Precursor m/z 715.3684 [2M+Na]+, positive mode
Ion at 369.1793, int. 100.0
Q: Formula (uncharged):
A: C19H26N2O4
Q: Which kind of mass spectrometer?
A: Bruker timsTOF Pro 2
Q: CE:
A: 40 eV
Q: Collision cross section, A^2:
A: 277.6
